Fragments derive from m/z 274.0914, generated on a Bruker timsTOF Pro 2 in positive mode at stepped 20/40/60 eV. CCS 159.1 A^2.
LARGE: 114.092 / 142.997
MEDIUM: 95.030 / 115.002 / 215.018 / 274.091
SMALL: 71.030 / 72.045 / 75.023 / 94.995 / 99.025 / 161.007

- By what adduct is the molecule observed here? [M+H]+
- Neutral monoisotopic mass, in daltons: 273.0835
- Candidate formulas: C10H10F3N5O (+1.4 ppm), C9H17F2NO4S (-1.9 ppm), C12H16FNO3S (+2.3 ppm), C10H18F3NS2 (+3.1 ppm); 25 CHNOPSFCl formulas within 10 ppm
- Which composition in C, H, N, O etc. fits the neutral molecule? C12H16FNO3S
- Top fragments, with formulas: 215.018 C9H8FO3S+, 142.997 C6H4FOS+, 115.002 C5H4FS+, 114.092 C6H12NO+, 95.030 C6H4F+
- Structure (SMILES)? CCCNC(=O)CCS(=O)(=O)c1ccc(F)cc1
